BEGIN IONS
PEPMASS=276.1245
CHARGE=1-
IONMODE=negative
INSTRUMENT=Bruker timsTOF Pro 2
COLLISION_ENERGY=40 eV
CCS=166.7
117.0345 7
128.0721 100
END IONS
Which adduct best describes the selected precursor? [M-H]-
Neutral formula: C15H19NO4
What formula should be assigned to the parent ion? C15H18NO4-
Structure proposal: OC(=O)C1CCCCN1C(=O)C(OC)c1ccccc1
